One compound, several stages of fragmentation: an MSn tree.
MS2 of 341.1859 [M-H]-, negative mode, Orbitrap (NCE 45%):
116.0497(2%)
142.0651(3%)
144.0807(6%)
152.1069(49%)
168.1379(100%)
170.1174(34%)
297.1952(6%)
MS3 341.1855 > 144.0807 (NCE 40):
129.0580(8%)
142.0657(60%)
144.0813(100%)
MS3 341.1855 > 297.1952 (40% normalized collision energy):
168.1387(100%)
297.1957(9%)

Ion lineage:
C20H25N2O3- -(CO2)-> C19H25N2O-
- Molecular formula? C20H26N2O3
- Predicted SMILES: C(CC(=O)NCC1(CC(=O)O)CCCCC1)c1c[nH]c2ccccc12
